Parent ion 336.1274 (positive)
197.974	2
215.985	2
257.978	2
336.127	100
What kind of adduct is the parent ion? [M+H]+
Give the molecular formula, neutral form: C18H17N5S
Identify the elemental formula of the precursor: C18H18N5S+
Which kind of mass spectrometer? Orbitrap ID-X
CE: NCE 20%
